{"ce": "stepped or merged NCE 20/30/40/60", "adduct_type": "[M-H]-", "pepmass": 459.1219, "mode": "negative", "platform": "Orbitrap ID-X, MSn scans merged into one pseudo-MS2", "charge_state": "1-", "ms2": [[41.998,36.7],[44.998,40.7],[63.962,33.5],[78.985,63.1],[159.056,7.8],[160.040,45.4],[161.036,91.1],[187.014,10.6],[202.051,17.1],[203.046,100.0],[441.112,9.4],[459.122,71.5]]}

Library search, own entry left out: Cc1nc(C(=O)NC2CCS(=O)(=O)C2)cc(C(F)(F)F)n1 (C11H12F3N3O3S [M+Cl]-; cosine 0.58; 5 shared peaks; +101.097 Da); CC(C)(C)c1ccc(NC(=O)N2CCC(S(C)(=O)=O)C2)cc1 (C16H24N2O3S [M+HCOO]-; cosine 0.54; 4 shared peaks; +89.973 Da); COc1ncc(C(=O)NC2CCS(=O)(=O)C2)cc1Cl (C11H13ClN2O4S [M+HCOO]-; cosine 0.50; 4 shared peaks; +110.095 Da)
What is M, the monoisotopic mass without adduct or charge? 460.1304
Anyone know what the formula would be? C22H24N2O7S
What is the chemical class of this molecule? Isoindolines
Which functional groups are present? amide, imide, sulfone, methoxy, benzene ring
Exam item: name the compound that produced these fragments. Apremilast
Structure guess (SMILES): c1(OC)ccc(C(CS(C)(=O)=O)N2C(=O)c3cccc(NC(C)=O)c3C2=O)cc1OCC
